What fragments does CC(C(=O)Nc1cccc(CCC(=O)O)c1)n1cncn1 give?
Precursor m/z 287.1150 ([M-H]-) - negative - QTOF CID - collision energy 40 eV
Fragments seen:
<masses>68.0259 105.0592 118.0668 120.0820 139.0624 146.0612 159.0688 164.0719 172.0767 174.0936 190.0524 241.1090</masses>
<heights>100 7 17 99 10 26 14 10 15 11 23 7</heights>
<label>"C2H2N3-" "C7H7N-" "C8H8N-" "C8H10N-" "C5H7N4O-" "C9H8NO-" "" "C9H10NO2-" "C11H10NO-" "C11H12NO-" "C10H8NO3-" "C13H13N4O-"</label>
